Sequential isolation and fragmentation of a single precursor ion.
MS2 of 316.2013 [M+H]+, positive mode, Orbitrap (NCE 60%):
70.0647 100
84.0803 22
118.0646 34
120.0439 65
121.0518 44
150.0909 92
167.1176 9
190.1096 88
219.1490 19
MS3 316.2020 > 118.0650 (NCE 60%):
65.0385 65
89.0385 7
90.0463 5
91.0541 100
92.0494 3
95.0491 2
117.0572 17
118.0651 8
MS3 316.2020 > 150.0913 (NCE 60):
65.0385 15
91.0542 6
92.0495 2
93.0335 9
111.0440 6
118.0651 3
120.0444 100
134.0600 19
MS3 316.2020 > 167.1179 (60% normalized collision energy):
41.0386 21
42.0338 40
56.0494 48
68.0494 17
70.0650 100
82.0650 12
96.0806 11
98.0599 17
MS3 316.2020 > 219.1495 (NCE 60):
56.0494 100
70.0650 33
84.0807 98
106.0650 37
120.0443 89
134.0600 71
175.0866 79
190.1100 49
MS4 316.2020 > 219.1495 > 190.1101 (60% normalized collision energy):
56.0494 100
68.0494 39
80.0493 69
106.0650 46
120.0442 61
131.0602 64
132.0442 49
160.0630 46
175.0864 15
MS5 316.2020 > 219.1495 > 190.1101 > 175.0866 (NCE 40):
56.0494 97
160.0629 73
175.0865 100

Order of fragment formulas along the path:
C18H26N3O2+ -(C10H18N2O2)-> C8H8N+
C18H26N3O2+ -(C9H14N2O)-> C9H12NO+
C18H26N3O2+ -(C9H11NO)-> C9H15N2O+
C18H26N3O2+ -(C5H7NO)-> C13H19N2O+ -(C2H5)-> C11H14N2O+ -(CH3)-> C10H11N2O+
FORMULA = C18H25N3O2
SMILES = COc1ccccc1N1CCN(C2CCN(C3CC3)C2=O)CC1
NAME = 1-cyclopropyl-3-[4-(2-methoxyphenyl)piperazin-1-yl]pyrrolidin-2-one
